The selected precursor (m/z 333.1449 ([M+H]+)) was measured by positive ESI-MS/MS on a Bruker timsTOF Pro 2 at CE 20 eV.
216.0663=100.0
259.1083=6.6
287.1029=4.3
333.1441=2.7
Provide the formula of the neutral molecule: C17H20N2O5. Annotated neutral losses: C2H6O (ethanol) to 287.1029. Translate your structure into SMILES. c1(C(=O)NC(C)C(=O)OCC)ccc(CN2C(=O)CCC2=O)cc1. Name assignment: ethyl 2-({4-[(2,5-dioxopyrrolidin-1-yl)methyl]phenyl}formamido)propanoate.
